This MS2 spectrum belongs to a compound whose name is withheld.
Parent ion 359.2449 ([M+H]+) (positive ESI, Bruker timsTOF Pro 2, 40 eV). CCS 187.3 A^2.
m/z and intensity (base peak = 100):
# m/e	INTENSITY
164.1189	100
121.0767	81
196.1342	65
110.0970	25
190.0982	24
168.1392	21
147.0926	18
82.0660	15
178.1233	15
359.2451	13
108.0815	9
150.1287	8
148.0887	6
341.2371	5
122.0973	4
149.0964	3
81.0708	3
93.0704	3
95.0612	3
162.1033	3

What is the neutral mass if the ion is [M+H]+? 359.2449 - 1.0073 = 358.2376 Da.
Filtering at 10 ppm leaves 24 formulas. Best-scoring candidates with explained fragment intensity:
C17H31FN4O3 -1.1 ppm, 89%
C20H30N4O2 +2.1 ppm, 99%
C15H31ClN8 +4.5 ppm, 77%
C17H34N4O2S -7.3 ppm, 87%
Formula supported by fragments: C20H30N4O2, +2.1 ppm, RDBE 8.
Identify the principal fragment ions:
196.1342 C11H18NO2+, loss of C9H13N3
190.0982 C10H12N3O+, loss of C10H19NO
178.1233 C11H16NO+, loss of C9H15N3O
168.1392 C10H18NO+, loss of C10H13N3O
164.1189 C9H14N3+, loss of C11H17NO2
147.0926 C9H11N2+, loss of C11H20N2O2
121.0767 C7H9N2+, loss of C13H22N2O2
110.0970 C7H12N+, loss of C13H19N3O2
82.0660 C5H8N+, loss of C15H23N3O2
Result: 1-[(2R,3R)-2-[(piperidin-4-yl)methyl]oxolane-3-carbonyl]-4-(pyridin-2-yl)piperazine | C20H30N4O2 | O=C(C1CCOC1CC1CCNCC1)N1CCN(c2ccccn2)CC1
